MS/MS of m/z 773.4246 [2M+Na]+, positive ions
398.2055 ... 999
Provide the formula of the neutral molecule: C20H29N3O4. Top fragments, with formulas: 398.2055 C20H29N3NaO4+. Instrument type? Bruker timsTOF Pro 2. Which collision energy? stepped 20/40/60 eV.
